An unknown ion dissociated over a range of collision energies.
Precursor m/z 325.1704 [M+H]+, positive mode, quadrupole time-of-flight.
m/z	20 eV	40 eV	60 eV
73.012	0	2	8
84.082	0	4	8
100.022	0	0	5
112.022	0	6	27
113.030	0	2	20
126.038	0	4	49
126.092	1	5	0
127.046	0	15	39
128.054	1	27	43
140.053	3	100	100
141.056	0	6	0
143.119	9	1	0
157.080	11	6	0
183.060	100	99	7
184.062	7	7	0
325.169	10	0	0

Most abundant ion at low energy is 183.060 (C8H11N2OS+); at high energy it is 140.053 (C7H10NS+).
1. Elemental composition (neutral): C15H24N4O2S
2. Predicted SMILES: CC(=O)N1CCC(NC(=O)NCC(C)c2nc(C)cs2)CC1
3. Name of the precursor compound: 1-(1-acetylpiperidin-4-yl)-3-[2-(4-methyl-1,3-thiazol-2-yl)propyl]urea
